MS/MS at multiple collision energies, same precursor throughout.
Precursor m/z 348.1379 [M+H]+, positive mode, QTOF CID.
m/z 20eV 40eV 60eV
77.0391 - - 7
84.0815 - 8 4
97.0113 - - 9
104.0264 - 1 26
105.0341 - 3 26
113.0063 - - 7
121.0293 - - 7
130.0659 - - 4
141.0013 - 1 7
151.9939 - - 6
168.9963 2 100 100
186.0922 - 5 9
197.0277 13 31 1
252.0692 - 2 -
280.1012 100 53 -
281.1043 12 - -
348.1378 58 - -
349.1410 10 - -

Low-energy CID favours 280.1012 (C14H18NO3S+), whereas high-energy CID favours 168.9963 (C7H5O3S+).
fragments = 280.1012 C14H18NO3S+, 197.0277 C9H9O3S+, 168.9963 C7H5O3S+, 105.0341 C7H5O+
formula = C17H21N3O3S
smiles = CCS(=O)(=O)c1ccccc1C(=O)N1CCCC1Cn1cccn1
